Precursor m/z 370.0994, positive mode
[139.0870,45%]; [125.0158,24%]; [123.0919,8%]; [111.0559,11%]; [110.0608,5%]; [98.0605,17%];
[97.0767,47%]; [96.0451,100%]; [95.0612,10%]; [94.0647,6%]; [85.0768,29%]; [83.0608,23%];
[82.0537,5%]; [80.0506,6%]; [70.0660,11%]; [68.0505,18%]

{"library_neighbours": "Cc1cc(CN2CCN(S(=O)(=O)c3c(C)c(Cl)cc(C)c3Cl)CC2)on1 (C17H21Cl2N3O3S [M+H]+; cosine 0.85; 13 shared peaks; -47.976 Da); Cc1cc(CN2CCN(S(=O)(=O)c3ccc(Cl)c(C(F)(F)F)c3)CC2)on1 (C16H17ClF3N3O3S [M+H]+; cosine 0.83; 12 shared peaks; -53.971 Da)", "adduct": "[M+H]+", "neutral_mass": "369.0914", "formula": "C16H20ClN3O3S", "fragments": "139.0870 C7H11N2O+; 97.0767 C5H9N2+; 96.0451 C5H6NO+", "smiles": "c1cc(Cl)cc(S(=O)(=O)N2CCN(Cc3cc(C)no3)CC2)c1C", "instrument": "Bruker timsTOF Pro 2", "collision_energy": "60 eV", "ccs": "186.4"}
